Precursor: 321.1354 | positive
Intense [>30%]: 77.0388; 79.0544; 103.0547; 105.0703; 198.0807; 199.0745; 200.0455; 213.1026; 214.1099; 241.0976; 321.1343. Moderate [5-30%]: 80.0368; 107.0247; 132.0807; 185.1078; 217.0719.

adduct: [M+H]+
formula: C18H16N4O2
fragments: 214.1099 C13H14N2O+, 213.1026 C13H13N2O+, 198.0807 C12H10N2O+, 105.0703 C8H9+, 79.0544 C6H7+
diagnostic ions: 77.0388 = phenyl
smiles: Cc1ccc(Oc2ccc(NC(=O)c3ccnnc3)cn2)cc1C
instrument: Bruker timsTOF Pro 2
collision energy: 40 eV
ccs: 187.6
